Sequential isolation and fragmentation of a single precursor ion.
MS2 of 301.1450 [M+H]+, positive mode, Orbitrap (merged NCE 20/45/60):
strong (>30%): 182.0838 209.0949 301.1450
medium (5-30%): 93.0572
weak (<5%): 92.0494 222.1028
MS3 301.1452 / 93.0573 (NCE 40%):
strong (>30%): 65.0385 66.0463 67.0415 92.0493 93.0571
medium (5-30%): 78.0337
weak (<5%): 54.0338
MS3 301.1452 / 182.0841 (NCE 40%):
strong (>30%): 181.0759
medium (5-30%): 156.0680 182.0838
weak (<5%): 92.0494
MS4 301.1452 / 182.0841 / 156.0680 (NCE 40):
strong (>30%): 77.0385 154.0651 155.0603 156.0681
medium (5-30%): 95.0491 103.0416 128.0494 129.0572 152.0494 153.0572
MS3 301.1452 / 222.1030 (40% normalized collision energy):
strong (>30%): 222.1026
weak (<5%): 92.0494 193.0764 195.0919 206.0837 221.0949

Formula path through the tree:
C19H17N4+, minus C13H10N3 gives C6H7N+
C19H17N4+, minus C7H7N2 gives C12H10N2+, minus C2H2 gives C10H8N2+
C19H17N4+, minus C5H5N gives C14H12N3+
{"formula": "C19H16N4", "smiles": "c1cncc(CNc2cccc(-c3nc4ccccc4[nH]3)c2)c1"}
